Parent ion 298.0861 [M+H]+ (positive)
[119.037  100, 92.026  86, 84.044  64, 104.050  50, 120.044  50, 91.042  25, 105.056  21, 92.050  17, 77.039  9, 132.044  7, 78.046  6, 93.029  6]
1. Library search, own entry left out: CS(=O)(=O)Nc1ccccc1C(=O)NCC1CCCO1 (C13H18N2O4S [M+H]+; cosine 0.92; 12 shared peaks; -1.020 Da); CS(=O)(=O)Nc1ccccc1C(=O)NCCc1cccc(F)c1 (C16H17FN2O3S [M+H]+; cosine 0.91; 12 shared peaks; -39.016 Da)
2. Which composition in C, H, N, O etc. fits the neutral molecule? C12H15N3O4S
3. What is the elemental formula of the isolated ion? C12H16N3O4S+
4. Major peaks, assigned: 132.044 C8H6NO+; 120.044 C7H6NO+; 119.037 C7H5NO+; 104.050 C7H6N+; 92.050 C6H6N+; 91.042 C6H5N+; 84.044 C4H6NO+; 77.039 C6H5+
5. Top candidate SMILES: CS(=O)(=O)Nc1ccccc1C(=O)NC1CNC(=O)C1
6. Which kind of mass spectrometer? Bruker timsTOF Pro 2
7. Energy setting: 60 eV
8. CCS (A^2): 155.4
